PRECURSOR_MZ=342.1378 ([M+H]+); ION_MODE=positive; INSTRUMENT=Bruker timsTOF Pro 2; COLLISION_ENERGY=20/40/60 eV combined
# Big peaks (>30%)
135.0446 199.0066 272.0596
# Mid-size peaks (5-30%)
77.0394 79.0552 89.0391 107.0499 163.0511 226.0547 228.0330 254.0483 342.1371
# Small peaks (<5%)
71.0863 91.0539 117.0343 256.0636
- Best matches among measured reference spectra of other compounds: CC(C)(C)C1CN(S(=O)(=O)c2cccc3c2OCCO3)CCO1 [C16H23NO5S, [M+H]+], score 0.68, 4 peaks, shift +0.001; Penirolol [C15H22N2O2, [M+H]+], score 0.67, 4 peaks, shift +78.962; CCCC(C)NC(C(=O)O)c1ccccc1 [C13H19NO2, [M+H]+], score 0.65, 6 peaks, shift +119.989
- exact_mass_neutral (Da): 341.1297
- Formula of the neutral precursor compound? C16H23NO5S
- Write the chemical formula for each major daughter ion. 272.0596 C11H14NO5S+, 228.0330 C9H10NO4S+, 199.0066 C8H7O4S+, 135.0446 C8H7O2+, 107.0499 C7H7O+, 89.0391 C7H5+, 79.0552 C6H7+, 77.0394 C6H5+
- Characteristic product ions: 77.0394 = phenyl
- Functional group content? carboxylic acid, sulfonamide, benzene ring
- Which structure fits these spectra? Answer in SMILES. CCC(C)(C)OC1CN(S(=O)(=O)c2cccc(CC(=O)O)c2)C1
